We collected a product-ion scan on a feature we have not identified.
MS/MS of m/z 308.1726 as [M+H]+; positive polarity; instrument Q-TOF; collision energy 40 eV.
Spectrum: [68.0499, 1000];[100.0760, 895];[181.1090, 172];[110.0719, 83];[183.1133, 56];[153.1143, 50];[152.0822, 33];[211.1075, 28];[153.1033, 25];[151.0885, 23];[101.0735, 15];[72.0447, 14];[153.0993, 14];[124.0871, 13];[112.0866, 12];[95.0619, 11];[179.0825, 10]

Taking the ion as [M+H]+, the neutral mass is 308.1726 - 1.0073 = 307.1653 Da.
There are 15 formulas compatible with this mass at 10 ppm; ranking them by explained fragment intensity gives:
C14H21N5O3 +2.9 ppm, 99%
C9H19F2N9O -8.9 ppm, 98%
C11H22FN5O4 -0.8 ppm, 97%
m/z 179.0825 -> C9H11N2O2+ (from C14H21N5O3); no match within C9H19F2N9O.
Scoring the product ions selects C14H21N5O3 (mass error +2.9 ppm, RDBE 7).
Annotated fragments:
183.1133 C9H15N2O2+, loss of C5H7N3O
181.1090 C8H13N4O+, loss of C6H9NO2
153.1143 C7H13N4+, loss of C7H9NO3
152.0822 C7H10N3O+, loss of C7H12N2O2
110.0719 C5H8N3+, loss of C9H14N2O3
100.0760 C5H10NO+, loss of C9H12N4O2
68.0499 C4H6N+, loss of C10H16N4O3
The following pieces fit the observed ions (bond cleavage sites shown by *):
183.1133 *CCN(C*)C(=O)C1CC(OC)CN1
181.1090 *N1CCN(c2cnn(C)c2)C(=O)C1
110.0719 *CN(*)c1cnn(C)c1
100.0760 *C1CC(OC)CN1
What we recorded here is 4-[(2S,4S)-4-methoxypyrrolidine-2-carbonyl]-1-(1-methyl-1H-pyrazol-4-yl)piperazin-2-one, with formula C14H21N5O3 and SMILES COC1CNC(C(=O)N2CCN(c3cnn(C)c3)C(=O)C2)C1.
